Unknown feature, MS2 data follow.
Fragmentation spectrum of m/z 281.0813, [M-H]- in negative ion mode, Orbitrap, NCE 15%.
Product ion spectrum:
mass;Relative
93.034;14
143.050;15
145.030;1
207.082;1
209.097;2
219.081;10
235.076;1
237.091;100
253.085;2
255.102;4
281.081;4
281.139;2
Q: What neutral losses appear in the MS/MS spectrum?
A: CO2 (carbon dioxide) to 237.091
Q: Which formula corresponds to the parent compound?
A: C17H14O4
Q: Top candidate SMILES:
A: O=C1OC(c2ccc(O)cc2)C(O)=C1Cc1ccccc1
